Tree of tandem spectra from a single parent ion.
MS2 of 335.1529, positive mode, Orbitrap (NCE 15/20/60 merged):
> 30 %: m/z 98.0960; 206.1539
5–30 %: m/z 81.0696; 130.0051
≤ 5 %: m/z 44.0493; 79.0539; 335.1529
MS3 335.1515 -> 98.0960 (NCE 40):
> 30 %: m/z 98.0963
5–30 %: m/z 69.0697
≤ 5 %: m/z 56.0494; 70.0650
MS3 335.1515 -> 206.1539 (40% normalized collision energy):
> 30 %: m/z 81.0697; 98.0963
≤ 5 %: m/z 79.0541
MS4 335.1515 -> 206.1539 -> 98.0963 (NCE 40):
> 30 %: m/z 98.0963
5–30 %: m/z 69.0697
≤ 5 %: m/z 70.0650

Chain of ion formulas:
C18H24ClN2O2+ -(C12H12ClNO2)-> C6H12N+
C18H24ClN2O2+ -(C5H4ClNO)-> C13H20NO+ -(C7H8O)-> C6H12N+
Adduct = [M+H]+
Formula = C18H23ClN2O2
Smiles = O=C(C1CC=CCC1)N1CCC(COc2ccncc2Cl)CC1
Name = 3-chloro-4-{[1-(cyclohex-3-ene-1-carbonyl)piperidin-4-yl]methoxy}pyridine
